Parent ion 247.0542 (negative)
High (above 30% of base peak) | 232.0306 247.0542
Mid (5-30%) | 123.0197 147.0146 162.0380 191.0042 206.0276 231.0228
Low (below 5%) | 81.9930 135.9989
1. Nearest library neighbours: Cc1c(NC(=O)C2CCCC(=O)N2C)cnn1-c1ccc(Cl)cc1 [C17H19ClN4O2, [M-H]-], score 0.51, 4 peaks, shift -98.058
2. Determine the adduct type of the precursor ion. [M-H]-
3. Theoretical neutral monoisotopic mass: 248.0619
4. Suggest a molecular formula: C12H12N2O2S
5. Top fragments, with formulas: 232.0306 C11H8N2O2S-; 231.0228 C11H7N2O2S-; 135.9989 C7H4OS-; 123.0197 C5H3N2O2-
6. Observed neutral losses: CH3 (a methyl radical) to 232.0306
7. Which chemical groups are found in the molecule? ketone; thioether; benzene ring; imidazole
8. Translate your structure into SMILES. CSc1ccc(C(=O)c2[nH]c(=O)[nH]c2C)cc1
9. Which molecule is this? Enoximone
10. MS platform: Orbitrap ID-X
11. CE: 30% (normalized)
